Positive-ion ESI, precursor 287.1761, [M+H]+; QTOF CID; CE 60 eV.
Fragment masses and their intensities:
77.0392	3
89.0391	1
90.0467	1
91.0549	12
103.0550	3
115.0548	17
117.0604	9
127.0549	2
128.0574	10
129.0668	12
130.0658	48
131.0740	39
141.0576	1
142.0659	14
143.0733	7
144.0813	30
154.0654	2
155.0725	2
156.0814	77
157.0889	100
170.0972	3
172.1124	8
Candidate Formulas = C8H24FN6O2P (+2.0 ppm), C17H22N2O2 (+2.4 ppm), C15H27O3P (-3.3 ppm), C7H23FN8OS (-4.0 ppm), C10H19FN8O (+7.8 ppm); 16 CHNOPSFCl formulas within 10 ppm
Formula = C17H22N2O2
Fragments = 157.0889 C11H11N+; 156.0814 C11H10N+; 144.0813 C10H10N+; 131.0740 C9H9N+; 130.0658 C9H8N+
Diagnostic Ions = 130.0658 = indolylmethyl (quinolinium), 77.0392 = phenyl
Smiles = Cn1cc(CC(C)NC(=O)C2CCOC2)c2ccccc21
